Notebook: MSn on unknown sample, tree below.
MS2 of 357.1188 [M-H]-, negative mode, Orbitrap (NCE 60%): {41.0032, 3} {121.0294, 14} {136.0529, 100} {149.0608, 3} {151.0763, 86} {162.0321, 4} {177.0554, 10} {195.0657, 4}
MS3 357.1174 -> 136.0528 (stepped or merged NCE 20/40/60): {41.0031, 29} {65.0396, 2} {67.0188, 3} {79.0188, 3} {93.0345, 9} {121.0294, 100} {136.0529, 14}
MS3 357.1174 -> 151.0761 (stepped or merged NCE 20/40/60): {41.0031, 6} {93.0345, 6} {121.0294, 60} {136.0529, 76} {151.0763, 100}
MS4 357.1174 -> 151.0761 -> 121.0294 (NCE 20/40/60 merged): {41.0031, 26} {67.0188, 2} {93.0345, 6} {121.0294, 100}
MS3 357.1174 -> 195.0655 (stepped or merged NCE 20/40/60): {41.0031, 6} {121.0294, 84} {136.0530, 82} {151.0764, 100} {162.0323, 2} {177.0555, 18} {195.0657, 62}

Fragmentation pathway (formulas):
C16H21O9- -(C8H13O7)-> C8H8O2-
C16H21O9- -(C7H10O7)-> C9H11O2- -(C2H6)-> C7H5O2-
C16H21O9- -(C6H10O5)-> C10H11O4-
- Provide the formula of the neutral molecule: C16H22O9
- Compound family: Carbohydrates and carbohydrate conjugates
- Propose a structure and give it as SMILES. COc1ccc(CCC(=O)O)c(OC2OC(CO)C(O)C(O)C2O)c1
